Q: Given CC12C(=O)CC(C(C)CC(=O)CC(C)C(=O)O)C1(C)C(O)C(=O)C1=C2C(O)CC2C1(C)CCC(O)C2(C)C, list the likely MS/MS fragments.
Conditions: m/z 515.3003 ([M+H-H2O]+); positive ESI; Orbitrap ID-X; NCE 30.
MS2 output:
dominant [over 30%]: 139.075	325.180	331.204	339.194	349.216	433.275	451.284	461.271.
